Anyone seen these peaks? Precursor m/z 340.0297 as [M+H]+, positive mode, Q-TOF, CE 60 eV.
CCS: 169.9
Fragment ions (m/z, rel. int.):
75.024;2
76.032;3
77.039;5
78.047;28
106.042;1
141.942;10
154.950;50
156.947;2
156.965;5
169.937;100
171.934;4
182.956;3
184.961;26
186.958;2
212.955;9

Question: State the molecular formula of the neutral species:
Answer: C13H14BrN3O3
Question: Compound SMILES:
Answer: COc1cc(Br)cc(C(=O)N(C)Cc2noc(C)n2)c1
